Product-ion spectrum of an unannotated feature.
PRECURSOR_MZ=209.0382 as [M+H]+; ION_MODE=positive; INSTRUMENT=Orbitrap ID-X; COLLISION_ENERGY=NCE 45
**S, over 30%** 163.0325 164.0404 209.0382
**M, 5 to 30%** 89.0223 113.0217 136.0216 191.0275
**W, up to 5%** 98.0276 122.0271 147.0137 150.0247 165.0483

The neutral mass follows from [M+H]+ as 209.0382 - 1.0073 = 208.0309 Da.
How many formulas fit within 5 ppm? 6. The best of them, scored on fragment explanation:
C7H2F2N6 +0.1 ppm, 3%
C9H5F5 -1.0 ppm, 0%
C9H8N2O2S +1.3 ppm, 89%
C8H10ClFO3 +3.2 ppm, 79%
C6H9FN2O3S -4.2 ppm, 3%
Note: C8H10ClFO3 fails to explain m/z 136.0216, but C9H8N2O2S accounts for it as C7H6NS+.
Highest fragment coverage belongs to C9H8N2O2S, which deviates by +1.3 ppm and has RDBE 7.
Observed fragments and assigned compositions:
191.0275 C9H7N2OS+, loss of water (H2O)
165.0483 C8H9N2S+, loss of carbon dioxide (CO2)
164.0404 C8H8N2S+, loss of CHO2
163.0325 C8H7N2S+, loss of formic acid (or H2O + CO) (CH2O2)
150.0247 C7H6N2S+, loss of C2H3O2
147.0137 C8H5NS+, loss of CH4NO2
136.0216 C7H6NS+, loss of C2H3NO2
The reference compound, Nc1nc2ccc(CC(=O)O)cc2s1, has the formula C9H8N2O2S.
